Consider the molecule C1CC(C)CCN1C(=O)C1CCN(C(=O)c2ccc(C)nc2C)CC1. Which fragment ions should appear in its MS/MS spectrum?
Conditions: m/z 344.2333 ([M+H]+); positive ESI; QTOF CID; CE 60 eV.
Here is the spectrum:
peak_mz=77.039 | ab=16
peak_mz=79.055 | ab=17
peak_mz=91.042 | ab=4
peak_mz=100.112 | ab=5
peak_mz=106.066 | ab=100
peak_mz=108.082 | ab=4
peak_mz=134.061 | ab=34
peak_mz=136.076 | ab=10
Ion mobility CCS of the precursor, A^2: 189.8
